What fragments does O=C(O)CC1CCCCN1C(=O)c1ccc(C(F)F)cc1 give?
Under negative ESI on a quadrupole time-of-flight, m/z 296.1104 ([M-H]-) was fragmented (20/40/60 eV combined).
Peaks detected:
- above 30% of base peak: 252.1209 [C14H16F2NO-],127.0370 [C7H5F2-],107.0309
- 5-30%: 296.1117 [C15H16F2NO3-],87.0246
